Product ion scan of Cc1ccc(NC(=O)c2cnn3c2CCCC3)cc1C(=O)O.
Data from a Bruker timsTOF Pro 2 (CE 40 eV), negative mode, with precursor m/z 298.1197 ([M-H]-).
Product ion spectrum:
m/z 121.0776 [1.00] C7H9N2-; 119.0620 [0.49] C7H7N2-; 106.0656 [0.20] C7H8N-; 93.0461 [0.12] C5H5N2-; 104.0385 [0.04] C6H4N2-; 164.0813 [0.03]; 150.0539 [0.03]
CCS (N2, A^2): 184.6
